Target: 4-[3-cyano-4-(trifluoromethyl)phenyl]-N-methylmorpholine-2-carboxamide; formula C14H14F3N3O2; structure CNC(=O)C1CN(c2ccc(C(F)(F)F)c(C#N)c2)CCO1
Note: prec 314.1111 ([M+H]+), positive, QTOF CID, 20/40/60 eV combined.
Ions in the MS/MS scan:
m/z:152.0314; i:28 / m/z:159.0360; i:11 / m/z:170.0218; i:12 / m/z:179.0428; i:45 / m/z:187.0673; i:7 / m/z:191.0421; i:24 / m/z:197.0327; i:18 / m/z:197.0563; i:9 / m/z:199.0482; i:9 / m/z:225.0644; i:11 / m/z:227.0808; i:16 / m/z:237.0830; i:66 / m/z:254.0928; i:8 / m/z:255.0751; i:100 / m/z:294.1059; i:14 / m/z:314.1117; i:43
CCS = 164.1
